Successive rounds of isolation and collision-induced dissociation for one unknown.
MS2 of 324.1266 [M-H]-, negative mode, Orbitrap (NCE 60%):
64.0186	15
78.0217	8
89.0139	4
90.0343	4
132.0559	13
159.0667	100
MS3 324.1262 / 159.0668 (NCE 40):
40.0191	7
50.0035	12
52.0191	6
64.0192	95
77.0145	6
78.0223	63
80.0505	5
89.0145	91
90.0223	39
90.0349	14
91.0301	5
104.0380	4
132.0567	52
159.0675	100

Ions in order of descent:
C17H15FN5O-, minus C9H8FNO gives C8H7N4-
formula	C17H16FN5O
smiles	O=C(NCCc1ccc(F)cc1)c1ccc2nnc(C3CC3)n2n1
